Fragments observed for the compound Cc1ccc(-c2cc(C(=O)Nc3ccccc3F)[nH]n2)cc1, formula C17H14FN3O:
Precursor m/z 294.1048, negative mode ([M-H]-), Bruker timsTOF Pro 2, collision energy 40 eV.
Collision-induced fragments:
large (over 30%): 157.0411, 182.0724, 274.0986
medium (5 to 30%): 102.0357, 129.0457, 130.0662, 155.0487, 157.0772, 183.0433, 245.0853, 246.0910, 273.0894
small (up to 5%): 116.0516, 231.0679
CCS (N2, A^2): 172.9
